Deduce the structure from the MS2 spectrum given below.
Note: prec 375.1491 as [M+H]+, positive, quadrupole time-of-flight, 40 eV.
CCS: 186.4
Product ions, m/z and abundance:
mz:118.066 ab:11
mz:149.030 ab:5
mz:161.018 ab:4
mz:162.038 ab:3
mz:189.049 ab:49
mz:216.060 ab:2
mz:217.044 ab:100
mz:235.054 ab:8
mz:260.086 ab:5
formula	C18H22N4O3S
smiles	CC(=O)NCC1CN(C(=O)c2csc(N(C)c3ccccc3)n2)CCO1
